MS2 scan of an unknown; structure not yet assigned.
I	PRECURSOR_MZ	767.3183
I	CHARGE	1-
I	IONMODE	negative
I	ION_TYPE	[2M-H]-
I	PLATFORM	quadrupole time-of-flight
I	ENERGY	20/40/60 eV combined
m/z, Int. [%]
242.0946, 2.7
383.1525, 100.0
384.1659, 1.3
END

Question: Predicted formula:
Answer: C20H24N4O2S
Question: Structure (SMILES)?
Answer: CC1CC1C(=O)Nc1cccc(C(=O)Nc2ncc(C3CCNCC3)s2)c1
